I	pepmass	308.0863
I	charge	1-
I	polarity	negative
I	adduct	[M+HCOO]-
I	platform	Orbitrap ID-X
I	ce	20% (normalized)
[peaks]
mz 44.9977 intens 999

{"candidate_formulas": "C10H12F3N3O2 (-0.2 ppm), C8H9N9O2 (+0.7 ppm), C12H16ClF2NO (-2.9 ppm), C13H14FN3S (-4.4 ppm), C7H13F4N3O3 (-4.6 ppm); 10 CHNOPSFCl formulas within 5 ppm", "formula": "C10H12F3N3O2", "smiles": "O=C(Cn1ccc(C(F)(F)F)n1)N1CC(CO)C1"}
